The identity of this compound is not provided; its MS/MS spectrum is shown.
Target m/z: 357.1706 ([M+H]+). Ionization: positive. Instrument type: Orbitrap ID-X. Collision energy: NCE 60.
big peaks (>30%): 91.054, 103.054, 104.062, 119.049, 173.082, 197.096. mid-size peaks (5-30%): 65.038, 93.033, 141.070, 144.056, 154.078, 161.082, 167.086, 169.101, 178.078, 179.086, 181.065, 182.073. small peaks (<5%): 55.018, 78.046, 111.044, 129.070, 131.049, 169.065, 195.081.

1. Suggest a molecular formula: C22H20N4O
2. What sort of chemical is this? Benzene and substituted derivatives / Diphenylethers
3. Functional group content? aniline nitrogen, benzene ring, pyrimidine
4. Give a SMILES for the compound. Nc1ccc2ncnc(NCCc3ccc(Oc4ccccc4)cc3)c2c1
